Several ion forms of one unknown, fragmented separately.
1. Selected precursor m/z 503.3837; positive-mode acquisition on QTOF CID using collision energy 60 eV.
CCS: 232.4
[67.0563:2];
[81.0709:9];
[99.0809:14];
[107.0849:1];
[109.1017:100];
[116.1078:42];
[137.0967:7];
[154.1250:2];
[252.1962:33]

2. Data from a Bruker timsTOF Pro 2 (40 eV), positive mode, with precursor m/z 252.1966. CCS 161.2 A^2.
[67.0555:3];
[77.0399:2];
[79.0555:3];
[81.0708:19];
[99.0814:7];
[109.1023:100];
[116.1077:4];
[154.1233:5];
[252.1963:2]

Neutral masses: 251.1882 from 503.3837 as [2M+H]+, 251.1893 from 252.1966 as [M+H]+.
1. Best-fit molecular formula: C15H25NO2
2. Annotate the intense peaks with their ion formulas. from the [M+H]+ precursor, 154.1233 C9H16NO+; 116.1077 C6H14NO+; 109.1023 C8H13+; 99.0814 C6H11O+; 81.0708 C6H9+
3. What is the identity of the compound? N-(oxepan-4-yl)bicyclo[2.2.2]octane-2-carboxamide
4. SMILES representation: O=C(NC1CCCOCC1)C1CC2CCC1CC2
